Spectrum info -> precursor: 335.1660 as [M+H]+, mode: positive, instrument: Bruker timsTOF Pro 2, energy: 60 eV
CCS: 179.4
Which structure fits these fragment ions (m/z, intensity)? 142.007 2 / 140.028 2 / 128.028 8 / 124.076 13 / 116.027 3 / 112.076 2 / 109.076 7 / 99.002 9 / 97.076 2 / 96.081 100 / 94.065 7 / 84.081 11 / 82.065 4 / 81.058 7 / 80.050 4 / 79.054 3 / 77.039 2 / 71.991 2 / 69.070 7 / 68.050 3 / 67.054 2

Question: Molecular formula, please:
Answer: C15H22N6OS
Question: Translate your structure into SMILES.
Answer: Cc1cc(C)n(CC2CCCN2CC(=O)Nc2nnc(C)s2)n1
